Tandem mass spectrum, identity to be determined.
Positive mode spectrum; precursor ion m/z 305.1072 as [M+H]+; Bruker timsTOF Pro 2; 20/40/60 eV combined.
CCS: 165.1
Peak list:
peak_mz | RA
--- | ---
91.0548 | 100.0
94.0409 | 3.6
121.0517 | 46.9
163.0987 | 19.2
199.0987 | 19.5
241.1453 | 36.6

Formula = C14H16N4O2S
Smiles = CC(C)n1cc(C#N)c(NS(=O)(=O)Cc2ccccc2)n1
